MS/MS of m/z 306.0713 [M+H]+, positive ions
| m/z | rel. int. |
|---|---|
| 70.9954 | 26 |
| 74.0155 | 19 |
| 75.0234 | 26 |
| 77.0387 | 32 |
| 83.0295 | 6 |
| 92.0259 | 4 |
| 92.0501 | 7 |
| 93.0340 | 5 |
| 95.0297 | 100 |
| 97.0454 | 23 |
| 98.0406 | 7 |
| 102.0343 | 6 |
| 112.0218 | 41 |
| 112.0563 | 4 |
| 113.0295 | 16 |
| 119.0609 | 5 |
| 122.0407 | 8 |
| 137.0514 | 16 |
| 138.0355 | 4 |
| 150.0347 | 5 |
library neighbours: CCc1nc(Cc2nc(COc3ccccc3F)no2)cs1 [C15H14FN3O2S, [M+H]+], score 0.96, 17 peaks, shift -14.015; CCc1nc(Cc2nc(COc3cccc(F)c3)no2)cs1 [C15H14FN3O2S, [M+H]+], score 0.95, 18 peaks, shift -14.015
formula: C14H12FN3O2S
diagnostic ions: 77.0387 = phenyl
smiles: Cc1nc(Cc2nc(COc3ccccc3F)no2)cs1
name: 3-[(2-fluorophenoxy)methyl]-5-[(2-methyl-1,3-thiazol-4-yl)methyl]-1,2,4-oxadiazole
instrument: Bruker timsTOF Pro 2
collision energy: 60 eV
ccs: 164.8
